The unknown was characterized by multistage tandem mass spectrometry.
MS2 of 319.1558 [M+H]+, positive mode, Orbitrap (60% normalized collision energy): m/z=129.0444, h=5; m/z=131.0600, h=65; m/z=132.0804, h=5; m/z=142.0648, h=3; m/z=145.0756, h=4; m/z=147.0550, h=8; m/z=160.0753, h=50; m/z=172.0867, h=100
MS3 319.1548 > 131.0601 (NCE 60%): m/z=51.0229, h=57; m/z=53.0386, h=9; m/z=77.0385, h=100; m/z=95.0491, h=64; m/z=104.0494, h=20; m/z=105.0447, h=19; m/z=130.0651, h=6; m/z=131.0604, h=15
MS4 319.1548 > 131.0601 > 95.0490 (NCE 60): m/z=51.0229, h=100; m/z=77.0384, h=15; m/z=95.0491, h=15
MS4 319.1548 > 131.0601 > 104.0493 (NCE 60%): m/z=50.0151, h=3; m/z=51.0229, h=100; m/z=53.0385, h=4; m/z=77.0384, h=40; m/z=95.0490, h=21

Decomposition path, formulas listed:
C19H19N4O+ -(C11H12N2O)-> C8H7N2+ -(CHN)-> C7H6N+
1. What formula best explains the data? C19H18N4O
2. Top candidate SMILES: O=c1cccc2n1CC1CC2CN(c2cnc3ccccc3n2)C1
